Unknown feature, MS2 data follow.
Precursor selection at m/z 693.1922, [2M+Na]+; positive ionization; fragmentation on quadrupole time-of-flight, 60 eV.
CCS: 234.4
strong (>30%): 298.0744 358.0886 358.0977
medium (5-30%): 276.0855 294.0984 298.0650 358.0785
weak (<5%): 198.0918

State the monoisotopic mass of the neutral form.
335.1005
Formula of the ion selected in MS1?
C32H34N2NaO14+
Annotated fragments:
358.0886 C16H17NNaO7+, 294.0984 C14H16NO6+, 276.0855 C14H14NO5+
Which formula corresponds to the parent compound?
C16H17NO7
RDB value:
9
Library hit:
3-hydroxy-2-{2-[(2-oxo-2H-chromen-7-yl)oxy]acetamido}propyl acetate
Resolved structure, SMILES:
CC(=O)OCC(CO)NC(=O)COc1ccc2ccc(=O)oc2c1
